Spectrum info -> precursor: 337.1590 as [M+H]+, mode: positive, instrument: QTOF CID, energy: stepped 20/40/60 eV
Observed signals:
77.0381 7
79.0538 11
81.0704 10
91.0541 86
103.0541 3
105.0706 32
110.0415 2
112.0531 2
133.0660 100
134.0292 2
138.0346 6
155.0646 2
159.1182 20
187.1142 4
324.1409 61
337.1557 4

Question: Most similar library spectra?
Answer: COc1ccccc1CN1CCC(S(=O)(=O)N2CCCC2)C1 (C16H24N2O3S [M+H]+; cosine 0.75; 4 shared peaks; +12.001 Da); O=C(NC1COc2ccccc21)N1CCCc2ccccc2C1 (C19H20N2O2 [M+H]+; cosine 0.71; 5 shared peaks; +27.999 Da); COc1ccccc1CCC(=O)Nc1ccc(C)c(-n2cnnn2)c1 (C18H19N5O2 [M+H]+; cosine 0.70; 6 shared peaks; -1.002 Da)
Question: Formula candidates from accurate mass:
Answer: C17H24N2O3S (+2.9 ppm), C19H22F2O3 (-5.9 ppm), C14H20N6O4 (-8.6 ppm), C14H25F5OS (-8.6 ppm); 50 CHNOPSFCl formulas within 10 ppm
Question: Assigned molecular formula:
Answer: C17H24N2O3S
Question: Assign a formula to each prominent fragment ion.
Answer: 133.0660 C9H9O+, 105.0706 C8H9+, 91.0541 C7H7+
Question: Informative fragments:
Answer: 77.0381 = phenyl
Question: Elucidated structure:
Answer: Cc1ccc(C(=O)NC2CCN(S(=O)(=O)C3CC3)CC2)cc1C
